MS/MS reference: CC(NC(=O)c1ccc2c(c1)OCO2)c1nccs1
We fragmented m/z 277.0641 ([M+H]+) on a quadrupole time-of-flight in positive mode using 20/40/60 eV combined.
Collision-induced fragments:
112.022=8 (C5H6NS+) / 121.029=23 (C7H5O2+) / 149.024=100 (C8H5O3+) / 277.066=6 (C13H13N2O3S+)
